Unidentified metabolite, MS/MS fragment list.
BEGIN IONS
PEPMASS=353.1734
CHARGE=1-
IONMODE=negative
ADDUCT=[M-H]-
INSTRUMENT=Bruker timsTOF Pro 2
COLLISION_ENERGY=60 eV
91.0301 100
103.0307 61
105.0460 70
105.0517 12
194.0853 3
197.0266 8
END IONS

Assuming [M-H]-, what neutral mass results? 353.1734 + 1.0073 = 354.1807 Da.
51 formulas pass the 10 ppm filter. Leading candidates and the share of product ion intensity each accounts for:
C18H22N6O2 +0.7 ppm, 97%
C15H23FN6O3 -2.5 ppm, 97%
C16H32FO3PS +3.7 ppm, 92%
C16H27N4O3P -4.0 ppm, 92%
C19H31O2PS +6.9 ppm, 92%
Equal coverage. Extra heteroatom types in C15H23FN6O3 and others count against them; C18H22N6O2 stands (+0.7 ppm, RDBE 11).
Reading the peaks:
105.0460 C6H5N2-, loss of C12H16N4O2
103.0307 C6H3N2-, loss of C12H18N4O2
91.0301 C5H3N2-, loss of C13H18N4O2
Possible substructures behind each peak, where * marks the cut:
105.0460 *c1cc(C#N)cn1C
103.0307 *c1cc(C#N)cn1C
91.0301 *c1cc(C#N)cn1*
Structure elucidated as CCn1ccnc(N2CCC(NC(=O)c3cc(C#N)cn3C)CC2)c1=O; its formula is C18H22N6O2.
